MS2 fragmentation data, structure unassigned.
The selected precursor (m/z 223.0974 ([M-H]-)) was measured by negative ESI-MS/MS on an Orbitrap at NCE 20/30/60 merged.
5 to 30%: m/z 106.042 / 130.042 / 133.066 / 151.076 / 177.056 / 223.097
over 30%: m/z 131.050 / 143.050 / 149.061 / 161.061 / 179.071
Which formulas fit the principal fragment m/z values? 179.071 C10H11O3-; 161.061 C10H9O2-; 149.061 C9H9O2-; 143.050 C10H7O-; 131.050 C9H7O-. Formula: C12H16O4. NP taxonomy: Polyketides; Aromatic polyketides. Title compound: Sordariol. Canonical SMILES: C(O)(C=Cc1cccc(O)c1CO)C(C)O.
